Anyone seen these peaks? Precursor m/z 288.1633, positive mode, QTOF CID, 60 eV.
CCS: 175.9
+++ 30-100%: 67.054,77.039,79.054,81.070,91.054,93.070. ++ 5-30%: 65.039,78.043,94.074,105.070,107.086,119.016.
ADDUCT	[M+H]+
FORMULA	C14H25NO3S
SMILES	O=C(CCCC1CCCCC1)NCC1CS(=O)(=O)C1
NAME	4-cyclohexyl-N-[(1,1-dioxo-1lambda6-thietan-3-yl)methyl]butanamide
